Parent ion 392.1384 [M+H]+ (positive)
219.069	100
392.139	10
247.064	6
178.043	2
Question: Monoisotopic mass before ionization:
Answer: 391.1299
Question: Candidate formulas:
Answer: C19H22ClN3O4 (+3.2 ppm), C16H26ClN3O4S (-5.4 ppm), C13H27Cl2N3O6 (+8.8 ppm); 122 CHNOPSFCl formulas within 10 ppm
Question: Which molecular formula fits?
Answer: C19H22ClN3O4
Question: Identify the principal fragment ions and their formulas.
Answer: 247.064 C13H12ClN2O+, 219.069 C12H12ClN2+
Question: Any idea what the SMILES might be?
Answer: Cc1nn(-c2ccc(Cl)cc2)c(C)c1CC(=O)N1CCOC(CC(=O)O)C1
Question: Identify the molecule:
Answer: 2-(4-{2-[1-(4-chlorophenyl)-3,5-dimethyl-1H-pyrazol-4-yl]acetyl}morpholin-2-yl)acetic acid
Question: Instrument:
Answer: Bruker timsTOF Pro 2
Question: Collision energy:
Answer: 40 eV
Question: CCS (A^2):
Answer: 196.8
